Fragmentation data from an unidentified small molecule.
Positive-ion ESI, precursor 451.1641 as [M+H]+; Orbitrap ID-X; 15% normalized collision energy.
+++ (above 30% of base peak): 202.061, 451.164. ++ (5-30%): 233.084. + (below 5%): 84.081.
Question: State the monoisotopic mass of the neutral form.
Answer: 450.1571
Question: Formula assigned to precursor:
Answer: C23H24ClN6O2+
Question: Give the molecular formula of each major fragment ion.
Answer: 233.084 C13H14ClN2+; 202.061 C10H8N3O2+; 84.081 C5H10N+
Question: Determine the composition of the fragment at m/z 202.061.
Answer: C10H8N3O2+
Question: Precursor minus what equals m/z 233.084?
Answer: C10H10N4O2
Question: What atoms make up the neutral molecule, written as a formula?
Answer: C23H23ClN6O2
Question: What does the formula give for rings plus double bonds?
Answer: 15
Question: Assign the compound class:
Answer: Triazoles
Question: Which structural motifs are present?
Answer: amide, methoxy, benzene ring, pyrrolidine, imidazole, aryl chloride
Question: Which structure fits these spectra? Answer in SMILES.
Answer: COc1ccc(-n2nccn2)c(C(=O)N2CCCC2(C)c2nc3c(C)c(Cl)ccc3[nH]2)c1
Question: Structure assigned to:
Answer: Nemorexant
